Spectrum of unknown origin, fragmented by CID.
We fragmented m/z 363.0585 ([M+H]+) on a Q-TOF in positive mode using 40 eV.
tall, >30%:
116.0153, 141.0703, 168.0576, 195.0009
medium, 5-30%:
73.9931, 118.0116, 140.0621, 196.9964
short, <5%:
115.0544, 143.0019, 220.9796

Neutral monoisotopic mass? 362.0507
Precursor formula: C15H15N4O3S2+
Key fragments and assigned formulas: 141.0703 C11H9+; 140.0621 C11H8+
What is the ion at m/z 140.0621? C11H8+
How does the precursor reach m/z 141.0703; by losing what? C4H6N4O3S2
What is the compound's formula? C15H14N4O3S2
Calc. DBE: 11
functional_groups: amide; aniline nitrogen; sulfonamide; benzene ring
Compound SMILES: CS(=O)(=O)Nc1nnc(NC(=O)Cc2ccc3ccccc3c2)s1
Identify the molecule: N-(5-methanesulfonamido-1,3,4-thiadiazol-2-yl)-2-(naphthalen-2-yl)acetamide
